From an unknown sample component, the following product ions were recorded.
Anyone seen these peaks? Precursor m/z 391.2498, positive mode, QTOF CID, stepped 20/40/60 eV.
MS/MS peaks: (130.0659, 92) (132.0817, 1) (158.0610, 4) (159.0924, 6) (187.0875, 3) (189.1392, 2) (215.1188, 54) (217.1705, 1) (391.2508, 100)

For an [M+H]+ ion, the uncharged species has mass 391.2498 - 1.0073 = 390.2425 Da.
10 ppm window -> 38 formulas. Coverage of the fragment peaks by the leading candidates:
C24H30N4O +1.4 ppm, 100%
C21H31FN4O2 -1.5 ppm, 100%
C22H35N2O2P -2.8 ppm, 100%
C23H35ClN2O -3.2 ppm, 100%
C21H34N4OS -7.2 ppm, 100%
Candidate C24H30N4O preferred (+1.4 ppm, RDBE 12); candidates such as C21H31FN4O2 achieve the same coverage only with more heteroatom kinds.
How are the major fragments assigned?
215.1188 C13H15N2O+, loss of C11H16N2
187.0875 C11H11N2O+, loss of C13H20N2
159.0924 C10H11N2+, loss of C14H20N2O
158.0610 C10H8NO+, loss of C14H23N3
130.0659 C9H8N+, loss of C15H23N3O; indolylmethyl (quinolinium)
Cleavage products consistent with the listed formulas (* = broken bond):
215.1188 *CCCNC(=O)Cc1c[nH]c2ccccc12
187.0875 *CNC(=O)Cc1c[nH]c2ccccc12
159.0924 *c1cccc(N2CCN(*)CC2)c1
158.0610 *C(=O)Cc1c[nH]c2ccccc12
Matched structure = 2-(1H-indol-3-yl)-N-{3-[4-(3-methylphenyl)piperazin-1-yl]propyl}acetamide, C24H30N4O, Cc1cccc(N2CCN(CCCNC(=O)Cc3c[nH]c4ccccc34)CC2)c1
